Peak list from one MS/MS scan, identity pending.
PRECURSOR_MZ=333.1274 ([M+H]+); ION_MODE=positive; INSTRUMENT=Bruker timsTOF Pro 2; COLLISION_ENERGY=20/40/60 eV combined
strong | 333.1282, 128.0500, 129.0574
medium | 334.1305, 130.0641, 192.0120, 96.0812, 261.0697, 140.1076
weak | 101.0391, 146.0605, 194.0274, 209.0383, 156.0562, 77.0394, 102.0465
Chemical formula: C17H20N2O3S
Structure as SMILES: O=S(=O)(c1cccc2ccncc12)N1CCCC1C1CCCO1
